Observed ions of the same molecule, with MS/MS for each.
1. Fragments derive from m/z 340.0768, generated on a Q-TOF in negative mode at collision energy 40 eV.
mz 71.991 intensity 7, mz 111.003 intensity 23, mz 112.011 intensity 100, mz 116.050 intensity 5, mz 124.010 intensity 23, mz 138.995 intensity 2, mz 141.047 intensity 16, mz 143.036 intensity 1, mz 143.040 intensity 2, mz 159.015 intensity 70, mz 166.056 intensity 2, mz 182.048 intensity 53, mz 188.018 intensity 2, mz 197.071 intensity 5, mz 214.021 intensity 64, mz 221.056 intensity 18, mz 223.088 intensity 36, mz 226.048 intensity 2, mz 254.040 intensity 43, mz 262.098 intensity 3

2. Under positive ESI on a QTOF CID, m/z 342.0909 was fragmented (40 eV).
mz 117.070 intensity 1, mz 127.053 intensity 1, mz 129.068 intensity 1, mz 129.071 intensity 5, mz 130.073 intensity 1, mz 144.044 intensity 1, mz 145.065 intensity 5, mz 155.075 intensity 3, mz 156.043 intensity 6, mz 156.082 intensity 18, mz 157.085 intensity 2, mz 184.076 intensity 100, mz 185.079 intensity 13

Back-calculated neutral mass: 341.0841 from 340.0768 as [M-H]-, 341.0836 from 342.0909 as [M+H]+.
Neutral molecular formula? C17H15N3O3S. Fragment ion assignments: from the [M+H]+ precursor, 184.076 C12H10NO+; 156.082 C11H10N+. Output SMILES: C=CCn1cc(C(=O)NCc2nc(C(=O)O)cs2)c2ccccc21.
